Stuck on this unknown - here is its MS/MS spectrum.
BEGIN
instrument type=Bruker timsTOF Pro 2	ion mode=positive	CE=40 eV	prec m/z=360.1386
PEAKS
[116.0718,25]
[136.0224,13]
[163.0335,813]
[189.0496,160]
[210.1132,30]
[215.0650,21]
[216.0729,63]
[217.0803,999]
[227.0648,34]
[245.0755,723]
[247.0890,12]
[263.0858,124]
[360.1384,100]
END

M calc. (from [M+H]+): 360.1386 - 1.0073 = 359.1313 Da
Of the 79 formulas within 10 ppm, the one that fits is C18H21N3O3S (+2.7 ppm, RDBE 10).
Identify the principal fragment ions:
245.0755 C13H13N2OS+, loss of C5H9NO2
227.0648 C13H11N2S+, loss of C5H11NO3
217.0803 C12H13N2S+, loss of C6H9NO3
189.0496 C10H9N2S+, loss of C8H13NO3
163.0335 C8H7N2S+, loss of C10H15NO3
Substructure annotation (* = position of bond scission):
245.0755 *C(=O)C1CCN(c2nc3ccccc3s2)CC1
217.0803 *C1CCN(c2nc3ccccc3s2)CC1
Conclusion: (2R)-1-[1-(1,3-benzothiazol-2-yl)piperidine-4-carbonyl]pyrrolidine-2-carboxylic acid, C18H21N3O3S, O=C(O)C1CCCN1C(=O)C1CCN(c2nc3ccccc3s2)CC1.
